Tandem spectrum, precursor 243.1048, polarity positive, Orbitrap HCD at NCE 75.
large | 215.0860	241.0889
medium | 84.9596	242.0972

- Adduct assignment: [M]+
- What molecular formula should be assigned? C18H13N
- Annotated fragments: 242.0972 C18H12N+
- What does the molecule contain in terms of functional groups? aniline nitrogen, benzene ring
- Elucidated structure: c1cc2ccccc2c2cc(N)c3ccccc3c12
- Annotated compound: 6-Chrysenamine
